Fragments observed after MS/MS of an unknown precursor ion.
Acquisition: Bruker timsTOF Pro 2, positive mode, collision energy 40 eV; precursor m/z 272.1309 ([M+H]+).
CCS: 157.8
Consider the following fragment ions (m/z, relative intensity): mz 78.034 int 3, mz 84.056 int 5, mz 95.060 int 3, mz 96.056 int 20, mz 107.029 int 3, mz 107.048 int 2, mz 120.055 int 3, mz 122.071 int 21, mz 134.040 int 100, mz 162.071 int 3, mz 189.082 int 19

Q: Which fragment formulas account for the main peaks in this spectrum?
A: 134.040 C8H5FN+; 122.071 C6H8N3+; 96.056 C4H6N3+
Q: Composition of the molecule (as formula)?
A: C14H14FN5
Q: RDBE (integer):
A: 10
Q: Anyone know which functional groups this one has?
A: secondary amine, nitrile, benzene ring, aryl fluoride
Q: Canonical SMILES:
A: N#Cc1ccc(F)c(CNC2CCc3ncnn3C2)c1
